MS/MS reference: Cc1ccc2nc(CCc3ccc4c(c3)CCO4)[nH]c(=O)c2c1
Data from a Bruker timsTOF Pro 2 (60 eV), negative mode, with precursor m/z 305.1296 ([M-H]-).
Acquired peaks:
Medium [5 to 30%] at m/z 141.045 [C9H5N2-], 145.063, 173.046, 288.104 [C19H14NO2-].
Tall [over 30%] at m/z 172.063 [C10H8N2O-], 173.075.
